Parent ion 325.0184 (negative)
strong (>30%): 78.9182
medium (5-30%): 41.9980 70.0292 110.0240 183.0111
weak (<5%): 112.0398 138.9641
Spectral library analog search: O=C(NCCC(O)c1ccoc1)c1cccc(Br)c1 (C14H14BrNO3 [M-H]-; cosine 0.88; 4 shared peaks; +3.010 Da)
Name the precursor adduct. [M-H]-
Chemical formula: C13H15BrN2O3
Can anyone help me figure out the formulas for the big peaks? 110.0240 C5H4NO2-, 78.9182 Br-, 70.0292 C3H4NO-, 41.9980 CNO-
Identify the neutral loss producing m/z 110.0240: C8H10BrNO
Title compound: rac-(1R,2S)-N1-[(3-bromo-5-methoxyphenyl)methyl]cyclopropane-1,2-dicarboxamide
Proposed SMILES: COc1cc(Br)cc(CNC(=O)C2CC2C(N)=O)c1
Instrument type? Orbitrap ID-X
CE: NCE 60
